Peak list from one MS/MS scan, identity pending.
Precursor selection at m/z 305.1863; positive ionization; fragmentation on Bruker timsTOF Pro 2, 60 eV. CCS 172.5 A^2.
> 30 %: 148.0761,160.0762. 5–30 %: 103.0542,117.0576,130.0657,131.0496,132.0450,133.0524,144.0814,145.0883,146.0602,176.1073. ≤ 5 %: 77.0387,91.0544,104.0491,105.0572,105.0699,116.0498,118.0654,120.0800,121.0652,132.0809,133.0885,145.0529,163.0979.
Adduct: [M+H]+
Fragments: 176.1073 C11H14NO+, 160.0762 C10H10NO+, 148.0761 C9H10NO+, 133.0524 C8H7NO+, 131.0496 C9H7O+
Formula: C17H24N2O3
Groups: amide; methoxy; aniline nitrogen; benzene ring; morpholine
Smiles: C1CN(C(=O)CN2CCCc3cccc(OC)c32)CC(C)O1
Name: 2-(8-methoxy-1,2,3,4-tetrahydroquinolin-1-yl)-1-(2-methylmorpholin-4-yl)ethan-1-one
